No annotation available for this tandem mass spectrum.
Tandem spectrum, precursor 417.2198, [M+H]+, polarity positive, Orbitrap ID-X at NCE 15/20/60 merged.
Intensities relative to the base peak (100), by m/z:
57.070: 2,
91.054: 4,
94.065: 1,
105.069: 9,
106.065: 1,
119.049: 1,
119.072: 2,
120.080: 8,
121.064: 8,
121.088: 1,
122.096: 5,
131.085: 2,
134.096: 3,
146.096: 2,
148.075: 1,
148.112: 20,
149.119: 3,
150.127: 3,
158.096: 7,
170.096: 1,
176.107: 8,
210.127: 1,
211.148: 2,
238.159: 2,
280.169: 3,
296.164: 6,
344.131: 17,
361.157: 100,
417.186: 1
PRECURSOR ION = C23H33N2O3S+
FORMULA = C23H32N2O3S
RDBE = 9
SMILES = CCc1cccc(CC)c1NC(=O)CCc1ccc(S(=O)(=O)NC(C)(C)C)cc1
NAME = 3-{4-[(tert-butylamino)sulfonyl]phenyl}-N-(2,6-diethylphenyl)propanamide
